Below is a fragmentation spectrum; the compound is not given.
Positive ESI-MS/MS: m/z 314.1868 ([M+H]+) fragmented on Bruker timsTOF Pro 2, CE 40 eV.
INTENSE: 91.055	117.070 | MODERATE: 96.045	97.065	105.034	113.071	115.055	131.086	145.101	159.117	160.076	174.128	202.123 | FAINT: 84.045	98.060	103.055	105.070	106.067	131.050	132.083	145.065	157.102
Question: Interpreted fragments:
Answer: 174.128 C12H16N+; 159.117 C12H15+; 117.070 C9H9+; 113.071 C5H9N2O+; 91.055 C7H7+
Question: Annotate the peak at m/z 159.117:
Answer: C12H15+
Question: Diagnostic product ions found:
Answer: 91.055 = benzyl/tropylium
Question: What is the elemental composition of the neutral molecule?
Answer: C18H23N3O2
Question: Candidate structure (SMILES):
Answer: n1oc(C)cc1CNC(=O)N1CC(C)(C)CC1c1ccccc1
